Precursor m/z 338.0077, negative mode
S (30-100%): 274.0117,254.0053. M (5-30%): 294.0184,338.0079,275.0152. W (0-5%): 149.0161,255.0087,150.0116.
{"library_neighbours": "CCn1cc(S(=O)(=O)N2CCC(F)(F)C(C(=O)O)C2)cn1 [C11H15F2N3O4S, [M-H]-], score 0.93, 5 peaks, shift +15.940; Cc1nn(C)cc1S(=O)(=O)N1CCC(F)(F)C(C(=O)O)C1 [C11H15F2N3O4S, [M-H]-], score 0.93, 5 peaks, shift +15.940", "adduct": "[M-H]-", "neutral_mass": "339.0144", "candidate_formulas": "C12H12ClF2NO4S (+1.8 ppm), C12H15ClFNO3S2 (-4.8 ppm), C9H8ClF2N5O5 (-9.5 ppm); 112 CHNOPSFCl formulas within 10 ppm", "formula": "C12H12ClF2NO4S", "smiles": "CC1(NS(=O)(=O)c2cc(Cl)ccc2C(=O)O)CC(F)(F)C1", "instrument": "Bruker timsTOF Pro 2", "collision_energy": "20 eV", "ccs": "164.7"}
